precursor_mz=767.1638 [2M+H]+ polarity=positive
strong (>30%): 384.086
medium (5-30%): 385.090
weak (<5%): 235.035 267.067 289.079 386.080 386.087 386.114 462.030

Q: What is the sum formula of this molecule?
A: C16H18FN3O3S2
Q: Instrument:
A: Bruker timsTOF Pro 2
Q: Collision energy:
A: 40 eV
Q: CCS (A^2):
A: 250.2
